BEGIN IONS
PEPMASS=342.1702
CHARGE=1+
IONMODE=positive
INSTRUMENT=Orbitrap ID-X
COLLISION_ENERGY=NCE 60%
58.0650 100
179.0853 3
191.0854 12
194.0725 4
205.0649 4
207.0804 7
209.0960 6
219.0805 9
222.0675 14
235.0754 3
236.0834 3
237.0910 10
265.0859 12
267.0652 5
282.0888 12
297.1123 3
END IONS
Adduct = [M]+
Formula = C20H24NO4+
Fragments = 282.0888 C17H14O4+, 265.0859 C17H13O3+, 237.0910 C16H13O2+, 222.0675 C15H10O2+, 58.0650 C3H8N+
Smiles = c1cc2c(c(O)c1OC)-c1c(O)c(OC)cc3c1C(C2)[N+](C)(C)CC3
Name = Magnoflorine
Reported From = Thalictrum minus, Phellodendron amurense, Zanthoxylum nitidum and others
